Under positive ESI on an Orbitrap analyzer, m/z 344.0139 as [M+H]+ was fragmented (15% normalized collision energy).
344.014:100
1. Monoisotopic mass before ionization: 343.0069
2. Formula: C14H10BrN5O
